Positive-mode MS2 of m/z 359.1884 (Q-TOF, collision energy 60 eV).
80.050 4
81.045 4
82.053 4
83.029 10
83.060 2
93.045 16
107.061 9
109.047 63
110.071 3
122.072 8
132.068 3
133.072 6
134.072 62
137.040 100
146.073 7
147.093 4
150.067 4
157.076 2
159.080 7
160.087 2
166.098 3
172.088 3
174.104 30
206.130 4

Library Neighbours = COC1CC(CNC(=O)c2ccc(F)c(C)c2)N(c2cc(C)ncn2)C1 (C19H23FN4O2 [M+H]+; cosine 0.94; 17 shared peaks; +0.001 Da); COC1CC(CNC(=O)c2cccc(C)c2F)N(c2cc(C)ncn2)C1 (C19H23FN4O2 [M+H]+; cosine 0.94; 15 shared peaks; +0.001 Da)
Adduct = [M+H]+
Formula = C19H23FN4O2
Smiles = c1cc(C)cc(C(=O)NCC2CC(OC)CN2c2cc(C)ncn2)c1F
Name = 2-fluoro-N-{[(2S,4S)-4-methoxy-1-(6-methylpyrimidin-4-yl)pyrrolidin-2-yl]methyl}-5-methylbenzamide
